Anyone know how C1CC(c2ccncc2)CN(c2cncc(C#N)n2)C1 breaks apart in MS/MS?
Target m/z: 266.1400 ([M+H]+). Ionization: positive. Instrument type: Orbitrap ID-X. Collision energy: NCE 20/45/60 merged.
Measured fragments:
strong (>30%): 120.0804 [C8H10N+] 266.1402 [C15H16N5+]
medium (5-30%): 106.0397 [C5H4N3+] 117.0570 [C8H7N+] 130.0649 [C9H8N+] 132.0805 [C9H10N+] 146.0962 [C10H12N+] 147.0663 [C7H7N4+]
weak (<5%): 42.0337 [C2H4N+] 80.0492 [C5H6N+] 106.0648 [C7H8N+] 115.0539 [C9H7+] 118.0649 [C8H8N+] 131.0727 [C9H9N+]
